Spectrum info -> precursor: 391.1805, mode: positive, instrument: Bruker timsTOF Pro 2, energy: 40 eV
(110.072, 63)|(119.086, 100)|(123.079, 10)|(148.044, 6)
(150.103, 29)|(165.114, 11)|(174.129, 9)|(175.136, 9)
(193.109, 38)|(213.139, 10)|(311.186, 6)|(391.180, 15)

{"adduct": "[M+H]+", "neutral_mass": "390.1726", "formula": "C19H26N4O3S", "precursor_ion": "C19H27N4O3S+", "groups": "lactam, sulfonamide, benzene ring, pyrazole", "smiles": "Cc1cc(C)cc(CN(C2CCCN(c3ccnn3C)C2=O)S(C)(=O)=O)c1"}
